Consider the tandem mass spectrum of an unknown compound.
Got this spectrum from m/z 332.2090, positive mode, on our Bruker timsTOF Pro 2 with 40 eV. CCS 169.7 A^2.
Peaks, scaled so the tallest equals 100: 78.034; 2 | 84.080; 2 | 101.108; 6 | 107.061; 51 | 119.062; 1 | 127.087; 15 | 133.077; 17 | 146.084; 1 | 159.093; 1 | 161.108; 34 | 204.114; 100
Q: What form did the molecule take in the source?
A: [M+H]+
Q: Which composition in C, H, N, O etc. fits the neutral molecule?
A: C17H25N5O2
Q: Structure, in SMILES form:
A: CCC1C(=O)NCCN1C(=O)NC1CCN(c2ccccn2)CC1
